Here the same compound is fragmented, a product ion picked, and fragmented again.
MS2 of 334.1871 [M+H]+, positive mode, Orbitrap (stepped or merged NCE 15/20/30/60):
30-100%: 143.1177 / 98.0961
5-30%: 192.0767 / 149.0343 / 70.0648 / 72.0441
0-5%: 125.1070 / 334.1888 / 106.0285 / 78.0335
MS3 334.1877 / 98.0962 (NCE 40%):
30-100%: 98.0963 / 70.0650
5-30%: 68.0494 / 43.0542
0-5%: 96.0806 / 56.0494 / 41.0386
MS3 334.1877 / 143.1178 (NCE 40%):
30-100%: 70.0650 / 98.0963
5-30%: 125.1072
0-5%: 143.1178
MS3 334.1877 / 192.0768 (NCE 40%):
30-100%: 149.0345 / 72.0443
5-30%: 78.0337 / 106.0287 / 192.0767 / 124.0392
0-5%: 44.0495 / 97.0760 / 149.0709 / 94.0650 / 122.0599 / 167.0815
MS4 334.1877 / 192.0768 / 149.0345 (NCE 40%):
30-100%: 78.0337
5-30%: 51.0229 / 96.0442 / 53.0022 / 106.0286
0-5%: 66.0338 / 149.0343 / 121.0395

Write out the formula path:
C16H24N5O3+, minus C10H12N4O3 gives C6H12N+
C16H24N5O3+, minus C9H9N3O2 gives C7H15N2O+
C16H24N5O3+, minus C7H14N2O gives C9H10N3O2+, minus C2H5N gives C7H5N2O2+
FORMULA	C16H23N5O3
SMILES	N(C)(C)C(=O)c1ccc(NC(=O)NC2CCCN(CC)C2=O)nc1
NAME	6-{[(1-ethyl-2-oxopiperidin-3-yl)carbamoyl]amino}-N,N-dimethylpyridine-3-carboxamide
